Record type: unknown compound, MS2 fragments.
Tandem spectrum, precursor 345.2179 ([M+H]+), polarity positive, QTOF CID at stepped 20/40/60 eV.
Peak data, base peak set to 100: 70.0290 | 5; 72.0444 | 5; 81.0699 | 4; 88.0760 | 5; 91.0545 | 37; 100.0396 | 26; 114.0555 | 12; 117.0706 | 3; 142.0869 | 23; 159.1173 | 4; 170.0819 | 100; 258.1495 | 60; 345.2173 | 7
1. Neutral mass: 344.2100
2. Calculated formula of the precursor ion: C20H29N2O3+
3. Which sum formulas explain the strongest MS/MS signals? 258.1495 C16H20NO2+, 170.0819 C8H12NO3+, 91.0545 C7H7+
4. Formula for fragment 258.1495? C16H20NO2+
5. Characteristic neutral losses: C4H9NO (morpholine) to 258.1495
6. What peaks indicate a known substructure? 91.0545 = benzyl/tropylium
7. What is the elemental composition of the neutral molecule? C20H28N2O3
8. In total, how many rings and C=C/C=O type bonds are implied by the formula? 8
9. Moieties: amide, benzene ring, morpholine
10. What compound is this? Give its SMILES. O=C(CCC(=O)N1CCOCC1)NC1CCCC1Cc1ccccc1
11. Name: N-(2-benzylcyclopentyl)-4-(morpholin-4-yl)-4-oxobutanamide
